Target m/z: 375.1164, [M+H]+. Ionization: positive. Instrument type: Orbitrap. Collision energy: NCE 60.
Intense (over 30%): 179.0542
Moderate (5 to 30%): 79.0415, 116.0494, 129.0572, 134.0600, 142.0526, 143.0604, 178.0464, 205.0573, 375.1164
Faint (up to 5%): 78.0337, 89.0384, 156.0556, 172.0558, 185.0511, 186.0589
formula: C20H12F2N6
fragments: 179.0542 C10H7F2N+, 178.0464 C10H6F2N+, 78.0337 C5H4N+
smiles: FC(F)(c1ccc2ncccc2c1)c1nnc2ccc(-c3ccncc3)nn12
